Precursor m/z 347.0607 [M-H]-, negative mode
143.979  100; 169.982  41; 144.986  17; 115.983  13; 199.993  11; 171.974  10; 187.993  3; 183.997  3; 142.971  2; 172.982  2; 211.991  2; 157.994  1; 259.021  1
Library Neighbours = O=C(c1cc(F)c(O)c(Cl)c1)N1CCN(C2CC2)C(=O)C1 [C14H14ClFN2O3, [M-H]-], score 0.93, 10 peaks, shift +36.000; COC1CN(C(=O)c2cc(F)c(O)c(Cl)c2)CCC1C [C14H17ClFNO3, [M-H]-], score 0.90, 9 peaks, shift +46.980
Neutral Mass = 348.0677
Formula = C17H14ClFN2O3
Fragments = 169.982 C7H2ClFNO-, 144.986 C6H3ClFO-, 143.979 C6H2ClFO-
Smiles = c1(C(=O)N2CCNC(=O)C2c2ccccc2)cc(F)c(O)c(Cl)c1
Name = 4-(3-chloro-5-fluoro-4-hydroxybenzoyl)-3-phenylpiperazin-2-one
Instrument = Bruker timsTOF Pro 2
Collision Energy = 60 eV
Ccs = 181.4
